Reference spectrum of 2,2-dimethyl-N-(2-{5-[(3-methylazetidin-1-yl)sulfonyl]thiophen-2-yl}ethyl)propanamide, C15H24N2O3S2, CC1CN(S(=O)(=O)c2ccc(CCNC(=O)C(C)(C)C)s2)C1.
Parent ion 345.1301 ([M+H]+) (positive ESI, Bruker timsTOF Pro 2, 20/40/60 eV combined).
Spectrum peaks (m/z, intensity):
97.011;12 126.038;16 138.038;21 180.085;36 210.095;100 244.047;11 261.073;45 345.131;63
Ion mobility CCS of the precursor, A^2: 170.8
